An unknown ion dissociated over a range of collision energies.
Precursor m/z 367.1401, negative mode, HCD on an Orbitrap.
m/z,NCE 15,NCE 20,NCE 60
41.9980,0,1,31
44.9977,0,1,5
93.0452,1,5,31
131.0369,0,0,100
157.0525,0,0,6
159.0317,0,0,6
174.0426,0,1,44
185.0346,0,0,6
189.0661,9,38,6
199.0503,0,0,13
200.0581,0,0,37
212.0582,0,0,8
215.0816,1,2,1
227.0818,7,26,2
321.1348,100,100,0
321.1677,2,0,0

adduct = [M+HCOO]-
fragments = 321.1348 C18H17N4O2-, 227.0818 C13H11N2O2-, 200.0581 C11H8N2O2-, 199.0503 C11H7N2O2-, 189.0661 C10H9N2O2-, 174.0426 C9H6N2O2-, 93.0452 C5H5N2-, 41.9980 CNO-
formula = C18H18N4O2
name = 6-methoxy-N-[1-(pyridin-2-yl)azetidin-3-yl]-1H-indole-2-carboxamide
smiles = COc1ccc2cc(C(=O)NC3CN(c4ccccn4)C3)[nH]c2c1
